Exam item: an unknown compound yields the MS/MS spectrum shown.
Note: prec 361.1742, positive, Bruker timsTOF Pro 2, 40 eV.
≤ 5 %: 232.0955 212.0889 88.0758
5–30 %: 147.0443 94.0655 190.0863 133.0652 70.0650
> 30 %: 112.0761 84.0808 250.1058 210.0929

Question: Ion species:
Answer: [M+H]+
Question: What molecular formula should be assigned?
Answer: C17H23F3N2O3
Question: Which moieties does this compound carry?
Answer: amide, alcohol, secondary amine, benzene ring, piperidine, trifluoromethyl
Question: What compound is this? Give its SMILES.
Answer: CN(CC(O)COc1ccccc1C(F)(F)F)C(=O)C1CCNCC1
